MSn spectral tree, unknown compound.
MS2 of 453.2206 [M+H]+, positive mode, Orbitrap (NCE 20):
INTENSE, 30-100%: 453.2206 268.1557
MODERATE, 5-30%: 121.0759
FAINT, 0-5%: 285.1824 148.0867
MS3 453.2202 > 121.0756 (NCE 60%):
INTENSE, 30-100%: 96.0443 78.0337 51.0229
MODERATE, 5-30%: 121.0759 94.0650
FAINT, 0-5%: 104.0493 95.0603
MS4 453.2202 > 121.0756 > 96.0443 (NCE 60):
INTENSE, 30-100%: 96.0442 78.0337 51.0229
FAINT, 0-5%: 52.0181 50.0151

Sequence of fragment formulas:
C24H27F2N6O+ -(C17H18F2N4O)-> C7H9N2+
Formula	C24H26F2N6O
Smiles	CC(NC(=O)CCc1ccc(F)c(F)c1)c1cncc(N2CCN(c3ccccn3)CC2)n1
